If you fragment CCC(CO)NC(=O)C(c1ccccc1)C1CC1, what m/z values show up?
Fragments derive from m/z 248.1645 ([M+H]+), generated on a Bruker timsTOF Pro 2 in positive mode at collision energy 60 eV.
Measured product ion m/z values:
91.0547 100
116.0621 18
115.0547 16
128.0620 6
129.0700 4
65.0388 4
77.0392 3
103.0543 3
131.0844 2
Collision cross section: 157.5
